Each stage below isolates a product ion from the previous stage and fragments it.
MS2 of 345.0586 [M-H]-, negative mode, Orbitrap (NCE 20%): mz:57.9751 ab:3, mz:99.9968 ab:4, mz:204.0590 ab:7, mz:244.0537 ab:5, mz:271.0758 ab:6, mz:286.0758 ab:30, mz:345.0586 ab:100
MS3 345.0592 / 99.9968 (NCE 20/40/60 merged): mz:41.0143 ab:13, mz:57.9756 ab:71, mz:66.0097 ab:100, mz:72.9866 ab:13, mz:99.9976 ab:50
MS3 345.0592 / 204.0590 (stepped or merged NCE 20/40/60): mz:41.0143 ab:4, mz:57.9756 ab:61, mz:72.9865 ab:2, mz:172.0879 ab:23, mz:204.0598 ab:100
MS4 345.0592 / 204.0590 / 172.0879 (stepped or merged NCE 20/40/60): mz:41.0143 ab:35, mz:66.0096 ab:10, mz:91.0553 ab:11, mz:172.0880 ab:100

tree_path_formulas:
C14H13N6OS2-, minus C12H11N3OS gives C2H2N3S-
C14H13N6OS2-, minus C4H3N3OS gives C10H10N3S-, minus S gives C10H10N3-
FORMULA	C14H14N6OS2
NAME	2-[(5-benzyl-4-methyl-4H-1,2,4-triazol-3-yl)sulfanyl]-N-(1,3,4-thiadiazol-2-yl)acetamide
SMILES	Cn1c(Cc2ccccc2)nnc1SCC(=O)Nc1nncs1
